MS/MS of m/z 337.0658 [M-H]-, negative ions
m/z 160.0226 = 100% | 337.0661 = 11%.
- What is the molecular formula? C18H14N2O3S
- Which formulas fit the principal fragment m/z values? 160.0226 C9H6NS-
- Write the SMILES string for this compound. c1(-c2ccccc2)ncc(C(=O)Nc2ccc3c(c2)OCCO3)s1
- Which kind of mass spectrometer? Bruker timsTOF Pro 2
- Energy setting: 20/40 eV combined
- CCS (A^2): 185.5
